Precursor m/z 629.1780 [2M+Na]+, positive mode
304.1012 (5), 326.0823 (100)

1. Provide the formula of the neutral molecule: C16H17NO3S
2. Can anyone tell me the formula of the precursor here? C32H34N2NaO6S2+
3. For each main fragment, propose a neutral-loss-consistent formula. 326.0823 C16H17NNaO3S+
4. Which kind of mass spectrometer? Bruker timsTOF Pro 2
5. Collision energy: 40 eV
6. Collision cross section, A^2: 224.7
